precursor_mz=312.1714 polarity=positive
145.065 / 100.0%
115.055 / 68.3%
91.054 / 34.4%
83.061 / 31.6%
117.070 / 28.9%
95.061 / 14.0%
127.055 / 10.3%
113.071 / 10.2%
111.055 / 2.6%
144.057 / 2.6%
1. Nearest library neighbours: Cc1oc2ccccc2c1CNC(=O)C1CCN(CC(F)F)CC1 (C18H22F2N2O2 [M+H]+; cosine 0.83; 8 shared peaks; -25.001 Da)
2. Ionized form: [M+H]+
3. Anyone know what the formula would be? C18H21N3O2
4. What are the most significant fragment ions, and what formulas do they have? 145.065 C10H9O+; 115.055 C9H7+; 91.054 C7H7+
5. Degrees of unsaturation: 10
6. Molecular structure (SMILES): Cc1oc2ccccc2c1CNC1CCOC1c1ccnn1C
7. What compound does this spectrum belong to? (2S,3S)-N-[(2-methyl-1-benzofuran-3-yl)methyl]-2-(1-methyl-1H-pyrazol-5-yl)oxolan-3-amine
8. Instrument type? Bruker timsTOF Pro 2
9. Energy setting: 60 eV
10. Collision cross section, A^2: 163.4
